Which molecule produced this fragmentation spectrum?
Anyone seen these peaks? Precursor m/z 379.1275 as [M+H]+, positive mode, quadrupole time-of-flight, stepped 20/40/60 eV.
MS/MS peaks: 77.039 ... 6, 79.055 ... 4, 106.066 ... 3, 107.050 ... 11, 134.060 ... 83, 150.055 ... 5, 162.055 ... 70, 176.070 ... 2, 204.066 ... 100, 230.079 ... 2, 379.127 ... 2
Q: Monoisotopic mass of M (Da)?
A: 378.1191
Q: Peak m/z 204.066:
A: C11H10NO3+
Q: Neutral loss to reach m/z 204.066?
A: C8H8F3N
Q: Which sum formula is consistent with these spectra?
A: C19H17F3N2O3
Q: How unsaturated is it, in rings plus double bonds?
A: 11
Q: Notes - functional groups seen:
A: amide; lactam; benzene ring; aryl fluoride
Q: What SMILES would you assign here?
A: O=C(CCN1C(=O)COc2ccccc21)N(CC(F)F)c1ccc(F)cc1
